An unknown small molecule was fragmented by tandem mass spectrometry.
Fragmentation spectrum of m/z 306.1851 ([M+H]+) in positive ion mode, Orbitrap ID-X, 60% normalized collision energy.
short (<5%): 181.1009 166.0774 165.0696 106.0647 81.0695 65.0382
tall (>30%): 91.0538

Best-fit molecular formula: C21H23NO
Resolved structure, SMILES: O=C(C1CC=CCC1)N(Cc1ccccc1)Cc1ccccc1
